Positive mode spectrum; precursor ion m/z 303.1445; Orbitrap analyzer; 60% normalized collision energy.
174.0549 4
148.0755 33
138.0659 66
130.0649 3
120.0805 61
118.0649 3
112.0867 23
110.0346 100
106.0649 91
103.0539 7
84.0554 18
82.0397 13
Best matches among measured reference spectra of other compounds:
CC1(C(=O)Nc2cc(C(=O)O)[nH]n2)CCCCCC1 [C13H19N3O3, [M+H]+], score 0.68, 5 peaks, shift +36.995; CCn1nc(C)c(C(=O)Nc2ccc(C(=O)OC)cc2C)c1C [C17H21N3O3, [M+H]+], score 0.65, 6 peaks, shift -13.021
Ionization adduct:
[M+H]+
Which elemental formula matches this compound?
C15H18N4O3
For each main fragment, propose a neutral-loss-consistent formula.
148.0755 C9H10NO+, 138.0659 C6H8N3O+, 120.0805 C8H10N+, 112.0867 C5H10N3+, 110.0346 C4H4N3O+, 106.0649 C7H8N+, 84.0554 C3H6N3+, 82.0397 C3H4N3+
Functional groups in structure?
carboxylic acid; urea; benzene ring; pyrazole
SMILES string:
CCn1ccc(NC(=O)Nc2cccc(CCC(=O)O)c2)n1
